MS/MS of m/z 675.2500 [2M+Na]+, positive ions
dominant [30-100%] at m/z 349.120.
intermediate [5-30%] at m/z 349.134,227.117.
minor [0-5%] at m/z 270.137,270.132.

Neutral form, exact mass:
326.1300
Proposed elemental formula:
C15H22N2O4S
Instrument:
Bruker timsTOF Pro 2
Collision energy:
stepped 20/40/60 eV
CCS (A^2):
243.3
